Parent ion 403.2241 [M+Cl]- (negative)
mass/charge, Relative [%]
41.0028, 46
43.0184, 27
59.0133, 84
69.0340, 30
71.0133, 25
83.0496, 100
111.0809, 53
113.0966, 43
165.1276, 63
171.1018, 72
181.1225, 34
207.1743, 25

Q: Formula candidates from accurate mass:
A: C16H37ClN4O3 (-2.0 ppm), C15H34F2N6S (+3.6 ppm), C21H36O5 (-4.3 ppm), C17H32F4N4 (-4.4 ppm); 12 CHNOPSFCl formulas within 5 ppm
Q: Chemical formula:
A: C21H36O5
Q: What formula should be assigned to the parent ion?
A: C21H36ClO5-
Q: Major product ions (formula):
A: 171.1018 C9H15O3-; 83.0496 C5H7O-; 59.0133 C2H3O2-
Q: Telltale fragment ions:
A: 59.0133 = acetate or sugar cross-ring ion
Q: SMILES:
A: CCCCCC(C)(O)C=CC1C(O)CC(O)C1CC=CCCCC(=O)O
Q: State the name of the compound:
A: Carboprost
Q: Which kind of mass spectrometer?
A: Orbitrap ID-X
Q: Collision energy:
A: 60% (normalized)
